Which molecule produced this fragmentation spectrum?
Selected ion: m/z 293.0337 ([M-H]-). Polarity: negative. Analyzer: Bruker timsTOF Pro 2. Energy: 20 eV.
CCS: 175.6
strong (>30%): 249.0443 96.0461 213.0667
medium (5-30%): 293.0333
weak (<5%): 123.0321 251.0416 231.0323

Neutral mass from [M-H]-: 293.0337 + 1.0073 = 294.0410 Da.
Mass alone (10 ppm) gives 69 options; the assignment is C13H11ClN2O4, error +0.8 ppm, RDBE 9.
Consistent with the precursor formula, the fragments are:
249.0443 C12H10ClN2O2-, loss of carbon dioxide (CO2)
213.0667 C12H9N2O2-, loss of CHClO2
96.0461 C5H6NO-, loss of C8H4ClNO3
Each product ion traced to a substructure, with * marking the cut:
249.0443 *c1cc(Cl)cc(NC(=O)c2oc(C)nc2C)c1
213.0667 *c1cc(*)cc(NC(=O)c2oc(C)nc2C)c1
96.0461 *c1oc(C)nc1C
Thus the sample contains 3-chloro-5-(2,4-dimethyl-1,3-oxazole-5-amido)benzoic acid (C13H11ClN2O4), drawn as C(=O)(Nc1cc(Cl)cc(C(=O)O)c1)c1oc(C)nc1C.
